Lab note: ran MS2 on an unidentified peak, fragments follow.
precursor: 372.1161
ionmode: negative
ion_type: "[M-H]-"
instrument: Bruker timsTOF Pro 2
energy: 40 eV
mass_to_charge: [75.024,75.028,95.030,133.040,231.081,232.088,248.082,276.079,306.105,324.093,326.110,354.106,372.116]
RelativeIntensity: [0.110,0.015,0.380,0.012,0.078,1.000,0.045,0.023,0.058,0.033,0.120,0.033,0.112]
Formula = C22H16FN3O2
Rdbe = 16
Smiles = c1cc(F)cc(C(=O)Nc2ccc(C)cc2-c2nc3ccccc3nc2O)c1
Name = 3-fluoro-N-[2-(3-hydroxyquinoxalin-2-yl)-4-methylphenyl]benzamide
